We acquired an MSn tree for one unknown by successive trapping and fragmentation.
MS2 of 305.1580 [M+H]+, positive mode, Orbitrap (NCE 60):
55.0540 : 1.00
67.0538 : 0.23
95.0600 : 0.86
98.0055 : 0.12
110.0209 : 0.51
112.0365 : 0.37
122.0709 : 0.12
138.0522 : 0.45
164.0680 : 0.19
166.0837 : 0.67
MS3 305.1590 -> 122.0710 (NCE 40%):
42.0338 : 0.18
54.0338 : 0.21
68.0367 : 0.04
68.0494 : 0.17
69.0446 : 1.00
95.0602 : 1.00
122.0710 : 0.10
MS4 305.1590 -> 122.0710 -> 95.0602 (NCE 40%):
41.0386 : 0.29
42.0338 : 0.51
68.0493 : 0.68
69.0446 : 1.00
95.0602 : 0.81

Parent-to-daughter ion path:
C13H20F3N4O+ -(C7H12F3NO)-> C6H8N3+ -(CHN)-> C5H7N2+
FORMULA: C13H19F3N4O
SMILES: CC(C(=O)NC1CCN(CC(F)(F)F)CC1)n1cccn1
